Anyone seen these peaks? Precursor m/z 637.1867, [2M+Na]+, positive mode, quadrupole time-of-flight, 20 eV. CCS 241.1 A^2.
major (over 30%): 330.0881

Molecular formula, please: C14H17N3O3S. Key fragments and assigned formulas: 330.0881 C14H17N3NaO3S+.
